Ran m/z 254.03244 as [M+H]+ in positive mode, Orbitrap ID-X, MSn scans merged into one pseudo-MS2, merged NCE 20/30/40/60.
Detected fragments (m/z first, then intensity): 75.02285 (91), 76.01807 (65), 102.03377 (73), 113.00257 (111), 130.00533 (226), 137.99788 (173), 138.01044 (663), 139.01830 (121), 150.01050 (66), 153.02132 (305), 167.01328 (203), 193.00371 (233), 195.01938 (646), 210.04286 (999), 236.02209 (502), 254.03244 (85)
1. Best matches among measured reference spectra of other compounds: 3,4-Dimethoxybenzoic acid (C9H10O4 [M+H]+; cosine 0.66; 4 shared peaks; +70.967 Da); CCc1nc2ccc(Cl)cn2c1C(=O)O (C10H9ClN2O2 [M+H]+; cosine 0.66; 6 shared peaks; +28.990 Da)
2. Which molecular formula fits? C10H8ClN3O3
3. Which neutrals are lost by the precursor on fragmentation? H2O (water) to 236.02209, CO2 (carbon dioxide) to 210.04286
4. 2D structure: COc1cc(C(=O)O)n(-c2ncccc2Cl)n1
